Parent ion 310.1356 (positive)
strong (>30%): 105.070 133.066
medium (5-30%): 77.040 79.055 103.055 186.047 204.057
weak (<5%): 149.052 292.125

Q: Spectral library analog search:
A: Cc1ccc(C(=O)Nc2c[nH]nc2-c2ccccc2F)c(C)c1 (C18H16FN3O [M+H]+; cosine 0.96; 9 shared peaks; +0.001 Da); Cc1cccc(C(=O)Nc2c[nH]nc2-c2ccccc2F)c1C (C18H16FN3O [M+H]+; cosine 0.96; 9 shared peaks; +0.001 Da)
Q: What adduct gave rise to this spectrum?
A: [M+H]+
Q: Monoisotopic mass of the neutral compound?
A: 309.1277
Q: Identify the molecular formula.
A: C18H16FN3O
Q: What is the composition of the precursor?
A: C18H17FN3O+
Q: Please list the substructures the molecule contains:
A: amide; benzene ring; pyrazole; aryl fluoride
Q: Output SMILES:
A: Cc1cc(C)cc(C(=O)Nc2c[nH]nc2-c2ccccc2F)c1
Q: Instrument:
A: Bruker timsTOF Pro 2
Q: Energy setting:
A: 40 eV
Q: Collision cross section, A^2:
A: 178.7
